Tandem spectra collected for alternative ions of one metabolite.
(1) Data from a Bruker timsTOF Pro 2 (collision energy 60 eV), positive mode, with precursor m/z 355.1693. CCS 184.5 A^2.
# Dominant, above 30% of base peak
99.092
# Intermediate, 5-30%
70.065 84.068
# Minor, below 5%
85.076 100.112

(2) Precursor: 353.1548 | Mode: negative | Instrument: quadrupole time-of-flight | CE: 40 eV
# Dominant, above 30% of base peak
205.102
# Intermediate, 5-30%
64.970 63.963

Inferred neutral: 354.1620 from 355.1693 as [M+H]+; 354.1621 from 353.1548 as [M-H]-
formula: C17H26N2O4S
fragments: from the [M+H]+ precursor, 99.092 C5H11N2+, 85.076 C4H9N2+, 84.068 C4H8N2+, 70.065 C4H8N+
smiles: N1(CC(C)C)CCN(S(=O)(=O)c2cc(C(=O)O)ccc2CC)CC1
